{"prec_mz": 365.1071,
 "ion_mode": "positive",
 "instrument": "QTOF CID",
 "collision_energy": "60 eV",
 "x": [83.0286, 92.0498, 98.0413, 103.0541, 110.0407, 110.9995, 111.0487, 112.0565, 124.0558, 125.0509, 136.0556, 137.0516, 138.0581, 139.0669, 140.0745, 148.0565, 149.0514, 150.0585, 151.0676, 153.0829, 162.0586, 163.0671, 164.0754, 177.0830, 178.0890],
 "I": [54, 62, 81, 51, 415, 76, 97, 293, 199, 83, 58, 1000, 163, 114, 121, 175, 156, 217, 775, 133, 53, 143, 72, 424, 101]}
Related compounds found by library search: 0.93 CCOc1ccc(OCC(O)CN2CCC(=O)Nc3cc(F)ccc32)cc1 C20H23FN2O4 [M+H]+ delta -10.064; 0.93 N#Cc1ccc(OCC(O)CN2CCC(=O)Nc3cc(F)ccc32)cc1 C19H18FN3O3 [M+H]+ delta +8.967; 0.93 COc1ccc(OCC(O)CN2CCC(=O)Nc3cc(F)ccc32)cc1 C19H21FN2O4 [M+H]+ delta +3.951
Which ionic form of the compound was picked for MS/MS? [M+H]+
Candidate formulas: C18H18ClFN2O3 (+2.3 ppm), C16H20ClF3N2S (+2.9 ppm), C9H23ClFN6O2PS (-4.2 ppm), C13H20F4O5S (+8.4 ppm), C19H21FO2S2 (+8.6 ppm); 130 CHNOPSFCl formulas within 10 ppm
Formula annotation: C18H18ClFN2O3
What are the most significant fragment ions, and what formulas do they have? 177.0830 C10H10FN2+; 150.0585 C8H7FN2+; 149.0514 C8H6FN2+; 148.0565 C9H7FN+; 137.0516 C7H6FN2+; 124.0558 C7H7FN+; 112.0565 C6H7FN+; 110.0407 C6H5FN+
Substructures: lactam, alcohol, aniline nitrogen, benzene ring, aryl fluoride, aryl chloride
Report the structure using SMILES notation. O=C1CCN(CC(O)COc2ccccc2Cl)c2ccc(F)cc2N1
